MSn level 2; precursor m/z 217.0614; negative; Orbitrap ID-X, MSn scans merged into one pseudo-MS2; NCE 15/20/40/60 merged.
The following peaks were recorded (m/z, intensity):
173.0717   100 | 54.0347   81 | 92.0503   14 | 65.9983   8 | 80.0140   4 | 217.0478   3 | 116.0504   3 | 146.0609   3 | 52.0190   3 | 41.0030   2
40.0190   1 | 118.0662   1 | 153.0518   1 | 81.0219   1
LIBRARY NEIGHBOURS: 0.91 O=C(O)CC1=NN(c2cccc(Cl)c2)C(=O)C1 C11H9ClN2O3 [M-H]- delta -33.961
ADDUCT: [M-H]-
CANDIDATE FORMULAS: C8H14ClF3O (+0.7 ppm), C9H12F2N2S (-1.1 ppm), C7H14F3O2P (+1.5 ppm), C6H11ClN6O (+1.8 ppm), C11H10N2O3 (-2.1 ppm); 6 CHNOPSFCl formulas within 5 ppm
FORMULA: C11H10N2O3
PRECURSOR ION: C11H9N2O3-
GROUPS: carboxylic acid; lactam; benzene ring
SMILES: O=C(O)CC1=NN(c2ccccc2)C(=O)C1
